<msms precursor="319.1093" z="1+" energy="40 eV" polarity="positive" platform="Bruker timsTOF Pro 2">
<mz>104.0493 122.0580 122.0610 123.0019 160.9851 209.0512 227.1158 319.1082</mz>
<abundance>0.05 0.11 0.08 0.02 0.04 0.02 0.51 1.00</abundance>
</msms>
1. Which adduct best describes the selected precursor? [M+Na]+
2. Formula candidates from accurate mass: C14H20N2O3S (+2.1 ppm), C12H25O4PS (-3.5 ppm), C17H16F4 (+4.3 ppm); 32 CHNOPSFCl formulas within 10 ppm
3. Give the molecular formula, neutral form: C14H20N2O3S
4. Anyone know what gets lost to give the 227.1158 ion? C2H4O2S
5. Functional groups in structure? amide; aniline nitrogen; sulfonamide; benzene ring
6. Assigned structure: CC(=O)N(C)C(C)c1cccc(N2CCCS2(=O)=O)c1
7. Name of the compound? N-{1-[3-(1,1-dioxo-1lambda6,2-thiazolidin-2-yl)phenyl]ethyl}-N-methylacetamide
